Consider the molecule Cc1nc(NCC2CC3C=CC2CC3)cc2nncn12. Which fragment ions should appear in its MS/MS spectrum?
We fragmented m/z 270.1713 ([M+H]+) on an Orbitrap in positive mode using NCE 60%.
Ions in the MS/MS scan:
79.0542	30	C6H7+
91.0542	17	C7H7+
93.0698	49	C7H9+
108.0431	15
109.0509	58
122.0713	76
149.0822	35
150.0775	33	C6H8N5+
163.0853	10	C7H9N5+
190.1088	100	C9H12N5+
242.1402	15	C13H16N5+
